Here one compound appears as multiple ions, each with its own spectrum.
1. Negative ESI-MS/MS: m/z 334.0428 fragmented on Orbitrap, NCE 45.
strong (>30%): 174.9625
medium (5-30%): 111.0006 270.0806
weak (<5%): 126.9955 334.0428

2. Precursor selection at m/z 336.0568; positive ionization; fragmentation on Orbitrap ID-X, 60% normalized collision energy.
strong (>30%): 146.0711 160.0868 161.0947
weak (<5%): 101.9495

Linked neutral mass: 335.0501 from 334.0428 as [M-H]-, 335.0495 from 336.0568 as [M+H]+
FORMULA: C15H14ClN3O2S
FRAGMENTS: from the [M+H]+ precursor, 161.0947 C9H11N3+; 160.0868 C9H10N3+; 146.0711 C8H8N3+
SMILES: Cc1cc2nc(NS(=O)(=O)c3ccc(Cl)cc3)[nH]c2cc1C
